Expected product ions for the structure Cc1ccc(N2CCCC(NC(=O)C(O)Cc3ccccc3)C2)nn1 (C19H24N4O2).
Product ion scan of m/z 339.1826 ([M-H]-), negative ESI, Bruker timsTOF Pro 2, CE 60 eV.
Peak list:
# major, >30%
101.040 [C8H5-]; 108.045 [C6H6NO-]; 108.057 [C5H6N3-]
# moderate, 5-30%
117.034; 119.051 [C8H7O-]; 122.073 [C6H8N3-]; 144.055; 161.082
# minor, <5%
91.057 [C7H7-]; 107.049; 118.064; 120.046; 123.093 [C7H11N2-]; 131.064 [C8H7N2-]; 134.074 [C7H8N3-]; 145.066 [C10H9O-]; 148.055 [C9H8O2-]; 189.114 [C10H13N4-]; 191.129; 222.081
Collision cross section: 199.2
